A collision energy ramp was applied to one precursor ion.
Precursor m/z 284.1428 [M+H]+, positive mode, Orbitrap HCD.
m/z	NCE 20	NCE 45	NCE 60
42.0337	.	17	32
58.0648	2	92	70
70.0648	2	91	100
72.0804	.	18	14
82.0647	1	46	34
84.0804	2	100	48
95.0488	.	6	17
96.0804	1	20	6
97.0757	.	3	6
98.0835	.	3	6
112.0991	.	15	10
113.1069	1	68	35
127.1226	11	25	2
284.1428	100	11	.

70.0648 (C4H8N+) becomes the base peak at high energy, while 284.1428 (C13H22N3O2S+) holds that role at low energy.
{"formula": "C13H21N3O2S", "smiles": "CN1CCN(C)C(CNS(=O)(=O)c2ccccc2)C1"}
